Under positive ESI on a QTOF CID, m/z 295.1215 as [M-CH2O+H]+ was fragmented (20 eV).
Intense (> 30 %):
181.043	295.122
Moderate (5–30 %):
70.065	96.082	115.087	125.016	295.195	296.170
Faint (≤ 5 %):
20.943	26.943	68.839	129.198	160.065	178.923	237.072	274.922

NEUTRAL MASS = 324.1241
DIAGNOSTIC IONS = 125.016 = chlorobenzyl; 70.065 = pyrrolinium (proline/pyrrolidine immonium)
FORMULA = C16H21ClN2O3
GROUPS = amide; methoxy; secondary amine; benzene ring; pyrrolidine; aryl chloride
SMILES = COC1CNC(C(=O)NC2CCCOc3c(Cl)cccc32)C1
NAME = (2R,4S)-N-(9-chloro-2,3,4,5-tetrahydro-1-benzoxepin-5-yl)-4-methoxypyrrolidine-2-carboxamide
